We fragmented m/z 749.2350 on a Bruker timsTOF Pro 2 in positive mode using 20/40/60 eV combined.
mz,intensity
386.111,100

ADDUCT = [2M+Na]+
NEUTRAL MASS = 363.1219
FORMULA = C20H17N3O4
RDBE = 14
